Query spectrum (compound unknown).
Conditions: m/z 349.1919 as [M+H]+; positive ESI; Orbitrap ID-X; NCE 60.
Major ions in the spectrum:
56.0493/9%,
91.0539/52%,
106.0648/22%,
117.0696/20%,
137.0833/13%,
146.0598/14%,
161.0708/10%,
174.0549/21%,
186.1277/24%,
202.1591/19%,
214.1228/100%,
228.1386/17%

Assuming [M+H]+, subtracting the adduct gives 349.1919 - 1.0073 = 348.1846 Da for the neutral.
The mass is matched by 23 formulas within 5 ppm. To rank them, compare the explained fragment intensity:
C19H25FN2O3 -0.9 ppm, 100%
C22H24N2O2 +2.4 ppm, 100%
C13H26FN6O2P +2.1 ppm, 96%
C17H25ClN6 +4.9 ppm, 93%
Tie-break: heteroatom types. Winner C22H24N2O2 (+2.4 ppm, RDBE 12); runner-up C19H25FN2O3 needs more element kinds.
Interpretation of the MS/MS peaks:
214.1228 C14H16NO+, loss of C8H9NO
186.1277 C13H16N+, loss of C9H9NO2
174.0549 C10H8NO2+, loss of C12H17N
106.0648 C7H8N+, loss of C15H17NO2
91.0539 C7H7+, loss of C15H18N2O2; benzyl/tropylium
Q: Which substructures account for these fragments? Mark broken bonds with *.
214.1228 *C(=O)C(*)N1CCC(Cc2ccccc2)CC1
186.1277 *C(*)N1CCC(Cc2ccccc2)CC1
174.0549 *C1CC(=O)N(c2ccccc2)C1=O
91.0539 *Cc1ccccc1
In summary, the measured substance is O=C1CC(N2CCC(Cc3ccccc3)CC2)C(=O)N1c1ccccc1, of composition C22H24N2O2.
